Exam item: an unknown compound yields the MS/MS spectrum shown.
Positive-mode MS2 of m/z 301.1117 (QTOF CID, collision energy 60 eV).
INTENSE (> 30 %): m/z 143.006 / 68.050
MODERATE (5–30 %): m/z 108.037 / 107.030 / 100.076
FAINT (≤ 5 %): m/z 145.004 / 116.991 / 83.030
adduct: [M+H]+
fragments: 143.006 C7H5ClF+, 108.037 C7H5F+, 107.030 C7H4F+, 100.076 C5H10NO+, 68.050 C4H6N+
formula: C14H18ClFN2O2
rdbe: 6
smiles: COC1CNC(C(=O)N(C)Cc2ccc(F)cc2Cl)C1
